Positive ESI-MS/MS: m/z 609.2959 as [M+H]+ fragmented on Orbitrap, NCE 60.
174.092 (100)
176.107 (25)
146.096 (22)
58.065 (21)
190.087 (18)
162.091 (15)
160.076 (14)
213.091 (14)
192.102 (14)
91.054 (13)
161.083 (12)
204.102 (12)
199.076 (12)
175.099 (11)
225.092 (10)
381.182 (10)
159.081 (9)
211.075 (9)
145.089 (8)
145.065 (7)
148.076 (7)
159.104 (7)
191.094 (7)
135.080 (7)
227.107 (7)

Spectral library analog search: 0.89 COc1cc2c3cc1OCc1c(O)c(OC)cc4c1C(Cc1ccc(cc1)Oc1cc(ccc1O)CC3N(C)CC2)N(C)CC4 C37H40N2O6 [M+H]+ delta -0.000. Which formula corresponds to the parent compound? C37H40N2O6. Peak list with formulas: 91.054 C7H7+; 58.065 C3H8N+. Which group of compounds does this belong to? Lignans, neolignans and related compounds. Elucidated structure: COc1cc2c3cc1Oc1c(OC)c(OC)cc4c1C(Cc1ccc(O)c(c1)Oc1ccc(cc1)CC3N(C)CC2)N(C)CC4. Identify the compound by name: Berbamine.
